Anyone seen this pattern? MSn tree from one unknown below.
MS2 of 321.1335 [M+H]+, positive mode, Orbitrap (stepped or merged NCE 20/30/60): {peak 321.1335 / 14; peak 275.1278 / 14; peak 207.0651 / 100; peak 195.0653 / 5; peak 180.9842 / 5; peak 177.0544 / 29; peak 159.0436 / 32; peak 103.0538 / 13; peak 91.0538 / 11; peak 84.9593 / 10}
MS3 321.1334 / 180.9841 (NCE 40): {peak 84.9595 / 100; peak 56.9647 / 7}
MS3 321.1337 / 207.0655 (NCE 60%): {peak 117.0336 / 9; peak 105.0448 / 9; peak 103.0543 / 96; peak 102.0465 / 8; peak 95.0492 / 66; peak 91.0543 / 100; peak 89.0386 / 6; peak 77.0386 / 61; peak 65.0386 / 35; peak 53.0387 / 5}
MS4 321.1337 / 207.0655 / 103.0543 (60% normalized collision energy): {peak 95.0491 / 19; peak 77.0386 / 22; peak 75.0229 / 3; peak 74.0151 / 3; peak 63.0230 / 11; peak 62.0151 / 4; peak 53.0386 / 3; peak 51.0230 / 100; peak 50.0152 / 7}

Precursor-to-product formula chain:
C17H21O6+, minus C6H10O2 gives C11H11O4+, minus C3H4O4 gives C8H7+
Give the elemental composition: C17H20O6. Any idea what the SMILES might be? COc1c(C)c2c(c(O)c1CC=C(C)CCC(=O)O)C(=O)OC2. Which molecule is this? mycophenolic acid.
